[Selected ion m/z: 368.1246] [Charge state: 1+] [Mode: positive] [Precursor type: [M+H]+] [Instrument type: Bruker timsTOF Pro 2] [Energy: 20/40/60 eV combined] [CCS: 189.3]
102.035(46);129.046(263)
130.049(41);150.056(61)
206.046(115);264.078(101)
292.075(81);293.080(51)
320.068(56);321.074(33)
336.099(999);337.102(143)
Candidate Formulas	C19H17N3O5 (+1.4 ppm), C11H22Cl2F3N5O (+5.4 ppm), C19H17F4NO2 (-6.0 ppm), C8H18F4N7O3P (+7.7 ppm); 107 CHNOPSFCl formulas within 10 ppm
Formula	C19H17N3O5
Smiles	c1cccc2nc(C(=O)Nc3cc(OC)c(OC)cc3C(=O)OC)cnc12
